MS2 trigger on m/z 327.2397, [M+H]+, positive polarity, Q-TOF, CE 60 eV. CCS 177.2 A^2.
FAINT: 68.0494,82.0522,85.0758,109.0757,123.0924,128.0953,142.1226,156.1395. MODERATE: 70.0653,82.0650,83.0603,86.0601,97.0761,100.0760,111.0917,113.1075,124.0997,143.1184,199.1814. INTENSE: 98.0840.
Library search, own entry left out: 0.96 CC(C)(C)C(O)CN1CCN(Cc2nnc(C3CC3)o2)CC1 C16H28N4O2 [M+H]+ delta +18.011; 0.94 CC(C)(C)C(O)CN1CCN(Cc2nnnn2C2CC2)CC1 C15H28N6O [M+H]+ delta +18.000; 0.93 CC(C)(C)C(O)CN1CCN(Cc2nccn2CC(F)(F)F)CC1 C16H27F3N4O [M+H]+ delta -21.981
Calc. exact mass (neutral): 326.2318
So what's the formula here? C16H30N4O3
Exercise: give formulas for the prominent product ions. 100.0760 C5H10NO+; 98.0840 C5H10N2+; 97.0761 C5H9N2+; 83.0603 C4H7N2+; 70.0653 C4H8N+
SMILES: COCCc1noc(CN2CCN(CC(O)C(C)(C)C)CC2)n1
